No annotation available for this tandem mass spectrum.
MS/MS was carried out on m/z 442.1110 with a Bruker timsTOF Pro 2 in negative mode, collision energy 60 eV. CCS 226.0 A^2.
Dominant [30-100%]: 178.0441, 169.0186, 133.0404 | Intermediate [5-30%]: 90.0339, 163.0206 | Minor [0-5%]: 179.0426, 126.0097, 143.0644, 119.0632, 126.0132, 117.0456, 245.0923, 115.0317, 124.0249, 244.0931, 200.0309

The [M-H]- assignment implies a neutral mass of 442.1110 + 1.0073 = 443.1183 Da.
formula_candidates=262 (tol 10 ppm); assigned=C21H22ClN5O2S; error=0.0 ppm; rdbe=13
Reading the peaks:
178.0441 C8H8N3S-, loss of C13H13ClN2O2
133.0404 C7H5N2O-, loss of C14H16ClN3OS
126.0097 C6H5ClN-, loss of C15H16N4O2S
90.0339 C6H4N-, loss of C15H17ClN4O2S
Hit: N-(4-carbamoyl-3-chlorophenyl)-1-{5,6-dimethylthieno[2,3-d]pyrimidin-4-yl}piperidine-4-carboxamide, C21H22ClN5O2S, Cc1sc2ncnc(N3CCC(C(=O)Nc4ccc(C(N)=O)c(Cl)c4)CC3)c2c1C
